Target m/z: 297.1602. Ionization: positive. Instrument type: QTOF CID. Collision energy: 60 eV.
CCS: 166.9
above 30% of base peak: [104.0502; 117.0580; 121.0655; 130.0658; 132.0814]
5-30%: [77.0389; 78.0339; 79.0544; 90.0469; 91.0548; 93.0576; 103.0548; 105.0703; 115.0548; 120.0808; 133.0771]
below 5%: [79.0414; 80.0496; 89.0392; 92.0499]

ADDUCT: [M+H]+
FRAGMENTS: 132.0814 C9H10N+; 130.0658 C9H8N+; 121.0655 C8H9O+; 117.0580 C8H7N+; 104.0502 C7H6N+
FORMULA: C18H20N2O2
RDBE: 10
GROUPS: amide; methoxy; benzene ring; pyridine
SMILES: COc1ccc(CC(=O)NCC2(c3ccncc3)CC2)cc1
